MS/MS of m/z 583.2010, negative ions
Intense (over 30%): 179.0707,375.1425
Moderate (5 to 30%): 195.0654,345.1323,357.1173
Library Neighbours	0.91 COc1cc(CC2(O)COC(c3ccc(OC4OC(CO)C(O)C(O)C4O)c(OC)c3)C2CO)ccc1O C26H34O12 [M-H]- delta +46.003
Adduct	[M+HCOO]-
Candidate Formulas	C14H31F5N6O10 (+1.1 ppm), C31H33ClF2N2S (+1.3 ppm), C26H34O12 (-4.1 ppm), C22H30F4N4O7 (-4.2 ppm); 232 CHNOPSFCl formulas within 5 ppm
Formula	C26H34O12
Precursor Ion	C27H35O14-
Instrument	Orbitrap ID-X
Collision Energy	NCE 20
